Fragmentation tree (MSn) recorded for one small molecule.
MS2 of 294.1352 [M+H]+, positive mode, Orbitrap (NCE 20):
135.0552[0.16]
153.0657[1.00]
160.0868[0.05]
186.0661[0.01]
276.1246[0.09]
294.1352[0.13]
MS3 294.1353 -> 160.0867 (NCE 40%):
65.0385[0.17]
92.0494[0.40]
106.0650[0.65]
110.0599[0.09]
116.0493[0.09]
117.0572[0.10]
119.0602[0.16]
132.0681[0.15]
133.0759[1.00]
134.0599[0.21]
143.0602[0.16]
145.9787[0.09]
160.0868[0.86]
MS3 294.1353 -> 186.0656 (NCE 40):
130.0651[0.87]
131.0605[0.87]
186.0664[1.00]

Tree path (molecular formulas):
C16H16N5O+ -(C7H6N2O)-> C9H10N3+
C16H16N5O+ -(C6H8N2)-> C10H8N3O+
- Which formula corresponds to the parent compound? C16H15N5O
- Connectivity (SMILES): O=C(Nc1cccc(-c2ccn[nH]2)c1)c1n[nH]c2c1CCC2
